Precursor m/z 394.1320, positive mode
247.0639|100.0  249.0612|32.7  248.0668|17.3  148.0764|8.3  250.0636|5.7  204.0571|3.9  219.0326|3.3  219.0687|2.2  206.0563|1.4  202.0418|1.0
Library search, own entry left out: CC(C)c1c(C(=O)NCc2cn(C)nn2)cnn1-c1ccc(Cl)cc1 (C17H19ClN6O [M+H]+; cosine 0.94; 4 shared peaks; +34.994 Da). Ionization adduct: [M+H]+. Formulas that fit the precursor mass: C22H20ClN3O2 (+0.8 ppm), C14H21ClF5N3O2 (+1.2 ppm), C28H15N3 (-4.8 ppm); 138 CHNOPSFCl formulas within 10 ppm. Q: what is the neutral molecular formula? C22H20ClN3O2. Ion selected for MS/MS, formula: C22H21ClN3O2+. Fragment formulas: 247.0639 C13H12ClN2O+, 219.0326 C11H8ClN2O+, 204.0571 C12H11ClN+, 148.0764 C9H10NO+. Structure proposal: O=C(NC1CCCc2[nH]c(=O)ccc21)c1cc(C2CC2)nc2ccc(Cl)cc12. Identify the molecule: 6-chloro-2-cyclopropyl-N-(2-oxo-1,2,5,6,7,8-hexahydroquinolin-5-yl)quinoline-4-carboxamide. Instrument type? Bruker timsTOF Pro 2. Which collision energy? 40 eV. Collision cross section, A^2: 200.6.
